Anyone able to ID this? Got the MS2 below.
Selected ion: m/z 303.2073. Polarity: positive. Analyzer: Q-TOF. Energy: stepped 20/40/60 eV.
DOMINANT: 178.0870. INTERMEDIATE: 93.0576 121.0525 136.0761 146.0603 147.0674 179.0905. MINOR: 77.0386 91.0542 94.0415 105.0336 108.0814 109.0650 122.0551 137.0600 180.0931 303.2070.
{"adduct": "[M+H]+", "formula": "C18H26N2O2", "smiles": "COc1ccc(CNC2CCC23CCCC3)cc1NC(C)=O"}
